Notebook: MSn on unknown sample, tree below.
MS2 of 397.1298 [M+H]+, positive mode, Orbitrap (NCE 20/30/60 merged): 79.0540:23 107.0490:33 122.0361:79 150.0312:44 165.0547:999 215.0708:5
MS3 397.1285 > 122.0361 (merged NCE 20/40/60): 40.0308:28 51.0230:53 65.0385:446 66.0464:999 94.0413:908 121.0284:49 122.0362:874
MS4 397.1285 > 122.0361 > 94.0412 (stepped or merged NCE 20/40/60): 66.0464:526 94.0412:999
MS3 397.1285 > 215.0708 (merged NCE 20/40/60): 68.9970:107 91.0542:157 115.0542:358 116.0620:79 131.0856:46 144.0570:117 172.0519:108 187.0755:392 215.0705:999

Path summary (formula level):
C22H21O7+ -(C15H15O5)-> C7H6O2+ -(CO)-> C6H6O+
C22H21O7+ -(C9H10O4)-> C13H11O3+
Q: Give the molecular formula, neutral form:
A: C22H20O7
Q: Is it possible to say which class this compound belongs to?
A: Organoheterocyclic compounds / Azaphilones
Q: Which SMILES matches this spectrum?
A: COc1cc(O)cc(C)c1C(=O)OC1(C)C(=O)C=C2C=C(C=CC)OC=C2C1=O
Q: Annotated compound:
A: [7-methyl-6,8-dioxo-3-[(E)-prop-1-enyl]isochromen-7-yl] 4-hydroxy-2-methoxy-6-methylbenzoate
Q: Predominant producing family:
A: Trichocomaceae
